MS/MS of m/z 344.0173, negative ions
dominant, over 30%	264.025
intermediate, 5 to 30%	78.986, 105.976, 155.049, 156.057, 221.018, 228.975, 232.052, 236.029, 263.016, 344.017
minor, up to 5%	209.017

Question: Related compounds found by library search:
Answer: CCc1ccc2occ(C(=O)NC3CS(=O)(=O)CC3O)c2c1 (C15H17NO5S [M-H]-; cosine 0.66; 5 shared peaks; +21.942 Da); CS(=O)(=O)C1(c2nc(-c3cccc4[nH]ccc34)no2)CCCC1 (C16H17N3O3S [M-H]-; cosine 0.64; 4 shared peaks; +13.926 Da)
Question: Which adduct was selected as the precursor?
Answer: [M-H]-
Question: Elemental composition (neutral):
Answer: C15H11N3O3S2
Question: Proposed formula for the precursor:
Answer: C15H10N3O3S2-
Question: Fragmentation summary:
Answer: 264.025 C14H6N3OS-; 236.029 C13H6N3S-; 156.057 C9H6N3-
Question: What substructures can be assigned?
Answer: sulfone; benzene ring; indole; thiophene
Question: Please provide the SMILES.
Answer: CS(=O)(=O)c1cc(-c2nc(-c3cccc4[nH]ccc34)no2)cs1
Question: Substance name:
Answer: 4-[5-(5-methanesulfonylthiophen-3-yl)-1,2,4-oxadiazol-3-yl]-1H-indole
Question: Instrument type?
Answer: Bruker timsTOF Pro 2
Question: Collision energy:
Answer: stepped 20/40/60 eV
Question: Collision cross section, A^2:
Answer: 167.8
